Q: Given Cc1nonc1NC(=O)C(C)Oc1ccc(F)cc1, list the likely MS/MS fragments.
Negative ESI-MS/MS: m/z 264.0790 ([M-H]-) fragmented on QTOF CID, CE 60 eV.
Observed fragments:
DOMINANT: 111.0254, 91.0192.
